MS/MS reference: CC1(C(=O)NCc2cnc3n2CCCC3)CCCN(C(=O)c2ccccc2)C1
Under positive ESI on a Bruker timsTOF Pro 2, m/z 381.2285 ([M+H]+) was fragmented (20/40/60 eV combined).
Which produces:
strong (>30%): 135.092 381.229
medium (5-30%): 105.034 123.092
weak (<5%): 107.061 202.123
